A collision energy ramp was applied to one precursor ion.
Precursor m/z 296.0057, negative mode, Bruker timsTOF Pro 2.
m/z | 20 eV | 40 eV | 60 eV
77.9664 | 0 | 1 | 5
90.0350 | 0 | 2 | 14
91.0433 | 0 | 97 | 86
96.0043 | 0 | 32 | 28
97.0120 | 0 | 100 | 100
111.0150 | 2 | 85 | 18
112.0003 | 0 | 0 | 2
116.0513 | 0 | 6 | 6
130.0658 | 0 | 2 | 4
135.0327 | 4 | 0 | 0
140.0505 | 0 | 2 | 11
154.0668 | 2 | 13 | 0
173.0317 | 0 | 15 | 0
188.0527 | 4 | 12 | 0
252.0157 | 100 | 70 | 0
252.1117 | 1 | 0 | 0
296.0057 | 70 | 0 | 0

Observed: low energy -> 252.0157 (C11H10NO2S2-) base peak; high energy -> 97.0120 (C5H5S-) base peak.
So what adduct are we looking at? [M-H]-
Proposed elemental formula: C12H11NO4S2
Candidate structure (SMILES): Cc1ccc(S(=O)(=O)Nc2ccccc2C(=O)O)s1
